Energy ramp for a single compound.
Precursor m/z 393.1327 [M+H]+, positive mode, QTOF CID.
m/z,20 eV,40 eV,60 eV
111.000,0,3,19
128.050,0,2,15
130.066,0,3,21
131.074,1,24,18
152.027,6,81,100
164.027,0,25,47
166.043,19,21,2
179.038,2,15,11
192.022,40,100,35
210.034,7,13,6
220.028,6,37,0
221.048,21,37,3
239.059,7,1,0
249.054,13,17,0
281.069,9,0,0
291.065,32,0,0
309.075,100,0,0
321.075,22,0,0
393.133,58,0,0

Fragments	321.075 C14H14ClN4O3+, 309.075 C13H14ClN4O3+, 291.065 C13H12ClN4O2+, 249.054 C11H10ClN4O+, 220.028 C10H7ClN3O+, 111.000 C6H4Cl+
Formula	C18H21ClN4O4
Smiles	Cc1c(C(=O)N(CCC(=O)O)C2CCOCC2)nnn1-c1ccccc1Cl
